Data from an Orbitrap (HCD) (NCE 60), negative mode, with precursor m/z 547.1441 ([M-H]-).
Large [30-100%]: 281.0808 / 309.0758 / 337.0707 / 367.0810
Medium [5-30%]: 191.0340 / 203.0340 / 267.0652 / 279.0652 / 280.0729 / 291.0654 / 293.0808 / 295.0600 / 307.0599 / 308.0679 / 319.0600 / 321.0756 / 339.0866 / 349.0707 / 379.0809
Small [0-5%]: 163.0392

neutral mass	548.1530
precursor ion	C26H27O13-
fragments	367.0810 C20H15O7-; 349.0707 C20H13O6-; 337.0707 C19H13O6-; 321.0756 C19H13O5-; 309.0758 C18H13O5-; 295.0600 C17H11O5-; 281.0808 C17H13O4-; 280.0729 C17H12O4-
neutral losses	C6H12O6 (a hexose) to 367.0810
formula	C26H28O13
rdbe	13
class	Phenylpropanoids and polyketides / Flavonoids
np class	Shikimates and Phenylpropanoids > Flavonoids > Flavones
groups	phenol, alcohol, benzene ring
name	Chrysin 6-C-arabinoside 8-C-glucoside
smiles	O=c1cc(-c2ccccc2)oc2c(C3OC(CO)C(O)C(O)C3O)c(O)c(C3OCC(O)C(O)C3O)c(O)c12
main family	Lamiaceae
